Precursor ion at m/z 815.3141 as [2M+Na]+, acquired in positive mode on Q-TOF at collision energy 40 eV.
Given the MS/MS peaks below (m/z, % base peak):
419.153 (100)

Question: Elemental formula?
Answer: C21H24N4O2S
